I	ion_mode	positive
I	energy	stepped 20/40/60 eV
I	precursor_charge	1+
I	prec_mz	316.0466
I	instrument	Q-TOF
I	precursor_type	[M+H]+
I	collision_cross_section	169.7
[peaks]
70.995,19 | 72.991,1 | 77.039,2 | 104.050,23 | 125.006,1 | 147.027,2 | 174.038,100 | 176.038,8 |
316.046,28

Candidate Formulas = C9H10F4N3O3P (-0.8 ppm), C16H13NO2S2 (+1.8 ppm), C9H13F3N3O2PS (-7.9 ppm), C11H11FN3O5P (-8.6 ppm); 71 CHNOPSFCl formulas within 10 ppm
Formula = C16H13NO2S2
Fragments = 174.038 C10H8NS+
Diagnostic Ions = 77.039 = phenyl
Smiles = O=S(=O)(Cc1csc(-c2ccccc2)n1)c1ccccc1
